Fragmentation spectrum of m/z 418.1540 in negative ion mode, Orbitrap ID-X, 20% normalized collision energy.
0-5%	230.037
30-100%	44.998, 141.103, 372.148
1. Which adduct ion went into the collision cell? [M+HCOO]-
2. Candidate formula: C20H24ClN3O2
3. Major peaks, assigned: 372.148 C20H23ClN3O2-; 230.037 C13H9ClNO-; 141.103 C7H13N2O-
4. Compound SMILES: N(C)C(=O)C1CCCN(C(=O)NC(C)c2ccc(Cl)c3ccccc23)C1
